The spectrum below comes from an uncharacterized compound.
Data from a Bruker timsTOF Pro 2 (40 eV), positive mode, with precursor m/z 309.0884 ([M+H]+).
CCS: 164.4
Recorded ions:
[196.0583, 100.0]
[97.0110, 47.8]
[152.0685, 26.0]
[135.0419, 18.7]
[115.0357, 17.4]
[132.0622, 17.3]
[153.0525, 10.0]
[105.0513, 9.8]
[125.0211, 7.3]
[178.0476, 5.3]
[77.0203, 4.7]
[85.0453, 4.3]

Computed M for [M+H]+: 309.0884 - 1.0073 = 308.0811
Mass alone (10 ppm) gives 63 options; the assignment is C12H15F3N2O2S, error +1.6 ppm, RDBE 5.
Main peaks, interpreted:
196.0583 C7H9F3NO2+, loss of C5H7NS
153.0525 C6H8F3O+, loss of C6H8N2OS
152.0685 C6H9F3N+, loss of C6H7NO2S
135.0419 C6H6F3+, loss of C6H10N2O2S
132.0622 C6H8F2N+, loss of C6H8FNO2S
125.0211 C4H4F3O+, loss of C8H12N2OS
115.0357 C6H5F2+, loss of C6H11FN2O2S
105.0513 C5H7F2+, loss of C7H9FN2O2S
97.0110 C5H5S+, loss of C7H11F3N2O2
Formula C12H15F3N2O2S - structure c1ccc(CNC(=O)N2CCC(O)(C(F)(F)F)CC2)s1.
